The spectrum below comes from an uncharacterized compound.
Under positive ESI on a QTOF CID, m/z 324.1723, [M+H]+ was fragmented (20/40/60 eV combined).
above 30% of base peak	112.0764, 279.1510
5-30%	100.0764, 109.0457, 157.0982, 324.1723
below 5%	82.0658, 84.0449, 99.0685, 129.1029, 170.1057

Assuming [M+H]+, what neutral mass results? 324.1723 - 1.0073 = 323.1650 Da.
Taking C16H22FN3O3 from the 28 candidates at 10 ppm (+1.6 ppm error, RDBE 7).
Interpreting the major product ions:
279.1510 C15H20FN2O2+, loss of formamide (or NH3 + CO) (CH3NO)
157.0982 C7H13N2O2+, loss of C9H10FNO
112.0764 C6H10NO+, loss of C10H13FN2O2
109.0457 C7H6F+, loss of C9H17N3O3; fluorobenzyl
100.0764 C5H10NO+, loss of C11H13FN2O2; methylene-morpholinium
99.0685 C5H9NO+, loss of C11H14FN2O2
84.0449 C4H6NO+, loss of C12H17FN2O2
Substructure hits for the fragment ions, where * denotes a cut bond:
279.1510 *C1C(C)OCCN1CC(=O)N(C)Cc1ccc(F)cc1
157.0982 *CN1CCOC(C)C1C(N)=O
112.0764 *CN1CCOC(C)C1*
109.0457 *Cc1ccc(F)cc1
Note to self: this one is CC1OCCN(CC(=O)N(C)Cc2ccc(F)cc2)C1C(N)=O, C16H22FN3O3.
